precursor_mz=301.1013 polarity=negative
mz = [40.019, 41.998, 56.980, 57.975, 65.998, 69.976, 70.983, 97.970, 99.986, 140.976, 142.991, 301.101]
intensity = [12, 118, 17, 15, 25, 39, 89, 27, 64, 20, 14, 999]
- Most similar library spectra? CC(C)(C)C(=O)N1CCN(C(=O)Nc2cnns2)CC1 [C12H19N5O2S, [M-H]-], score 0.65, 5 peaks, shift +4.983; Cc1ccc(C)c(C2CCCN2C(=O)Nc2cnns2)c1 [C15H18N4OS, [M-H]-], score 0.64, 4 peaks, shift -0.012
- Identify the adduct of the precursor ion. [M-H]-
- Monoisotopic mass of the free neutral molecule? 302.1089
- Give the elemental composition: C16H18N2O2S
- Assign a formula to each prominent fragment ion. 99.986 C3H2NOS-, 70.983 C2HNS-, 69.976 C2NS-, 41.998 CNO-
- Present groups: amide; benzene ring; pyrrolidine; thiazole
- Please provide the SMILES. N1(C(=O)c2csc(=O)[nH]2)CCCC1c1cccc(C)c1C
- MS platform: Orbitrap ID-X, MSn scans merged into one pseudo-MS2
- Collision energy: merged NCE 20/40/45/60
